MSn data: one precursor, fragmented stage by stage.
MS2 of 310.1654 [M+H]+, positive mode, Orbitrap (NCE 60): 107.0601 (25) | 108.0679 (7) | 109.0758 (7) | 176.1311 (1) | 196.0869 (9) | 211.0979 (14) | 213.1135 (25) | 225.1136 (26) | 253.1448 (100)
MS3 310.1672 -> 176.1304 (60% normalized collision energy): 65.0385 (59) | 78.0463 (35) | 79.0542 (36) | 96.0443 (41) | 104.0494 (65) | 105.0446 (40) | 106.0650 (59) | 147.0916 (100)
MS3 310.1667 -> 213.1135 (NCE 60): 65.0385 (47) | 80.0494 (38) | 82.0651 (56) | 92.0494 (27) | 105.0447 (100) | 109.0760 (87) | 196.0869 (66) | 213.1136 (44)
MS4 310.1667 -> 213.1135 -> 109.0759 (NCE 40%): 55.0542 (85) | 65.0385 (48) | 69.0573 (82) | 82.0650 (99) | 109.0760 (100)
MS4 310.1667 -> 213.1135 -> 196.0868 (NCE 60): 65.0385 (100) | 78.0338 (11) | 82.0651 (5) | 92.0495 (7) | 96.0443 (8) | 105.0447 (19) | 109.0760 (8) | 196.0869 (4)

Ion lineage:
C17H20N5O+ -(C5H7NO)-> C12H13N4+ -(H3N)-> C12H10N3+
Which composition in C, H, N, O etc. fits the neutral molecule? C17H19N5O
What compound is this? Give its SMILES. N(CC1CC(C)=NO1)c1nc(-c2cccnc2)nc2c1CCC2
